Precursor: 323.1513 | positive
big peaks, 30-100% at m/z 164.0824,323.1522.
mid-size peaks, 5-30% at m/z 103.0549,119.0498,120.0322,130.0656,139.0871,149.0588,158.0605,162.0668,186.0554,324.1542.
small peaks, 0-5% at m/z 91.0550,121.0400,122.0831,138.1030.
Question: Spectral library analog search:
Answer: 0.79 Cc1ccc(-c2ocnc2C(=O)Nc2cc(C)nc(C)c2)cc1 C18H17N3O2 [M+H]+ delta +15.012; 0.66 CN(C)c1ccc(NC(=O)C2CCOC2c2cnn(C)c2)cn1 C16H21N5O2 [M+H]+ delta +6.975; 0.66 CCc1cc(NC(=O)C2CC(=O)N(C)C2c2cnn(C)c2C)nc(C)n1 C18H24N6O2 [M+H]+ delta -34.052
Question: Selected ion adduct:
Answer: [M+H]+
Question: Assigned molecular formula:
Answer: C18H18N4O2
Question: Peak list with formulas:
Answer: 186.0554 C11H8NO2+, 164.0824 C8H10N3O+, 162.0668 C8H8N3O+, 158.0605 C10H8NO+, 130.0656 C9H8N+
Question: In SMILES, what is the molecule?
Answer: Cc1ccc(-c2ocnc2C(=O)Nc2ccnc(N(C)C)c2)cc1
Question: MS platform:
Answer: Bruker timsTOF Pro 2
Question: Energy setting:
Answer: stepped 20/40/60 eV
Question: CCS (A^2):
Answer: 182.9
